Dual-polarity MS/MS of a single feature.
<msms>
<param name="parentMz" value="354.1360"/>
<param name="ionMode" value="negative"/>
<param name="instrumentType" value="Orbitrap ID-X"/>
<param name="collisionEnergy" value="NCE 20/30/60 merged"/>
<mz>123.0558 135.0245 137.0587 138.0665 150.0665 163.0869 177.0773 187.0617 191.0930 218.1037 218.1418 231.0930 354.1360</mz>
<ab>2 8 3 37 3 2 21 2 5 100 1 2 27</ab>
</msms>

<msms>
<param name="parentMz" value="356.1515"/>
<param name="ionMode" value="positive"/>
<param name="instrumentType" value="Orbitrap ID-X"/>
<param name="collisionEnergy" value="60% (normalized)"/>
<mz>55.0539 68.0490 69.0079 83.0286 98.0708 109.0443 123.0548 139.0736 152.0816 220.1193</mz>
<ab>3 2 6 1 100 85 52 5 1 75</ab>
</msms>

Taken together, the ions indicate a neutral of 355.1433 from 354.1360 as [M-H]-, 355.1442 from 356.1515 as [M+H]+.
formula: C18H18FN5O2
fragments: from the [M-H]- precursor, 218.1037 C10H12N5O-, 191.0930 C9H11N4O-, 138.0665 C6H8N3O-, 137.0587 C6H7N3O-
smiles: Cc1cc(NC(=O)Cc2ccc(F)cc2)n(-c2nc(=O)c(C)c(C)[nH]2)n1
